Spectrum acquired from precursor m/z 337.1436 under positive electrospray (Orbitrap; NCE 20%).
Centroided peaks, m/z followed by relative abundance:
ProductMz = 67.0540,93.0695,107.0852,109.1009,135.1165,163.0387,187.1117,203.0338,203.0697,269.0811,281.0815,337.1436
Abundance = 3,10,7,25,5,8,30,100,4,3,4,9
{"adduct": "[M+H]+", "neutral_mass": "336.1362", "formula": "C21H20O4", "rdbe": "12", "class": "Phenylpropanoids and polyketides / Coumarins and derivatives", "groups": "benzene ring, furan", "smiles": "C=C(C)C=CCC(C)=CCOc1c2ccoc2cc2oc(=O)ccc12", "name": "Anhydronotoptol", "main_family": "Apiaceae"}
